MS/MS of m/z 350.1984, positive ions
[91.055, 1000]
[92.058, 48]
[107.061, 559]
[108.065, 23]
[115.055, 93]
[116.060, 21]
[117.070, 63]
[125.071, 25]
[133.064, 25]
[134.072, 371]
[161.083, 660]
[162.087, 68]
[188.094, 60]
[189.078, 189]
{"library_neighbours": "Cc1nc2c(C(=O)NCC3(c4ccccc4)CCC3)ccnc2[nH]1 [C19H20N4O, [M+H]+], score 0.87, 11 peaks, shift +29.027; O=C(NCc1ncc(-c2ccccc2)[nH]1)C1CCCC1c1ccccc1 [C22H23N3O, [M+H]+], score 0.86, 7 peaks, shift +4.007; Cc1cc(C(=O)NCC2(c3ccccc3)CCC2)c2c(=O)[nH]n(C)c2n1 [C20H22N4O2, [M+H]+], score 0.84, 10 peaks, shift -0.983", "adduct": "[M+H]+", "formula": "C20H23N5O", "precursor_ion": "C20H24N5O+", "smiles": "Cc1cc(C)n2nc(CC(=O)NCC3(c4ccccc4)CCC3)nc2n1", "instrument": "Bruker timsTOF Pro 2", "collision_energy": "60 eV", "ccs": "186.9"}
